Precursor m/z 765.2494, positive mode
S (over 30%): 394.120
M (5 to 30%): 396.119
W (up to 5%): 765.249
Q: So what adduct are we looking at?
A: [2M+Na]+
Q: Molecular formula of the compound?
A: C19H21N3O3S
Q: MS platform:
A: Bruker timsTOF Pro 2
Q: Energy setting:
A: stepped 20/40/60 eV
Q: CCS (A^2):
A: 266.6
